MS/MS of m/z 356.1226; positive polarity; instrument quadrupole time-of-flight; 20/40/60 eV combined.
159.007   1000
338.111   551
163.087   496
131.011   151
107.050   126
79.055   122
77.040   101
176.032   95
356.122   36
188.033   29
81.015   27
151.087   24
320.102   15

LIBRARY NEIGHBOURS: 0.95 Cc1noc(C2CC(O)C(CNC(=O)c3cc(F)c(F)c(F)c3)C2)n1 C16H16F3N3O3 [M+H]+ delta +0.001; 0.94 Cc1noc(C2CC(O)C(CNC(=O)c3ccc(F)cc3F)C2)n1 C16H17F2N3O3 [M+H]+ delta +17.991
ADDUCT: [M+H]+
FORMULA: C16H16F3N3O3
FRAGMENTS: 338.111 C16H15F3N3O2+; 176.032 C7H5F3NO+; 163.087 C9H11N2O+; 131.011 C6H2F3+
GROUPS: amide, alcohol, benzene ring, aryl fluoride
SMILES: Cc1noc(C2CC(O)C(CNC(=O)c3ccc(F)c(F)c3F)C2)n1
